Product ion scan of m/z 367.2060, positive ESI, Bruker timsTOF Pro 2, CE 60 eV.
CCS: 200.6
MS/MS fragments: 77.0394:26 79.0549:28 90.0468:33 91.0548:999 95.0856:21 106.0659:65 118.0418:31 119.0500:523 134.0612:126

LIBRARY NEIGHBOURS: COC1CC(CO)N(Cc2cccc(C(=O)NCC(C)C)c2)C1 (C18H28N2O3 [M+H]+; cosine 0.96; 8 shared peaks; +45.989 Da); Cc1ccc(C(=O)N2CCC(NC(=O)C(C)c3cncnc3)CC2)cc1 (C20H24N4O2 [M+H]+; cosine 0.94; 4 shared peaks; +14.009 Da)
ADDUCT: [M+H]+
FORMULA: C19H30N2O3S
GROUPS: amide, sulfonamide, benzene ring
SMILES: CC(C)(C)C1CCC(CNC(=O)c2cccc(CS(N)(=O)=O)c2)CC1
